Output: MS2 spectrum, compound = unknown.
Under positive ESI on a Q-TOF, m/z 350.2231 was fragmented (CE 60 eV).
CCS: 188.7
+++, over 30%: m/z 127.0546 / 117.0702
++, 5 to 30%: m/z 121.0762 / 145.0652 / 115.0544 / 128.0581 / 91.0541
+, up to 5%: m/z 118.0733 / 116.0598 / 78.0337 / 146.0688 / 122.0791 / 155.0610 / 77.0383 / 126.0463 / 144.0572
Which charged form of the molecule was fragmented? [M+H]+
What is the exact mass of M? 349.2154
Deduce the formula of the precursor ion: C22H28N3O+
Which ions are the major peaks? 127.0546 C10H7+, 121.0762 C7H9N2+, 117.0702 C9H9+
Assignment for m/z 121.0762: C7H9N2+
Precursor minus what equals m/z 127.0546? C12H21N3O
Anything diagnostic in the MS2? 91.0541 = benzyl/tropylium; 77.0383 = phenyl
What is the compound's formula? C22H27N3O
Unsaturation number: 11
List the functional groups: amide, aniline nitrogen, benzene ring, pyridine, piperazine
Structural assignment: CC(C)c1ccc(C2CC2C(=O)N2CCN(c3ccccn3)CC2)cc1
